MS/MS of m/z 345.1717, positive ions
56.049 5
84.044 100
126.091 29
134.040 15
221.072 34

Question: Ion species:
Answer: [M+H]+
Question: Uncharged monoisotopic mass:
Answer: 344.1649
Question: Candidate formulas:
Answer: C18H21FN4O2 (-1.3 ppm), C13H21F5N4O (+2.5 ppm), C17H25FO6 (+2.6 ppm); 28 CHNOPSFCl formulas within 5 ppm
Question: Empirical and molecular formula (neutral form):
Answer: C18H21FN4O2
Question: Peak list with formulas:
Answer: 126.091 C7H12NO+; 84.044 C4H6NO+; 56.049 C3H6N+
Question: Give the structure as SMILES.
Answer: CC(C)N1CC(NC(=O)c2cc(-c3ccc(F)cc3)n(C)n2)CC1=O
Question: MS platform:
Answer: Orbitrap ID-X
Question: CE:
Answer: 60% (normalized)
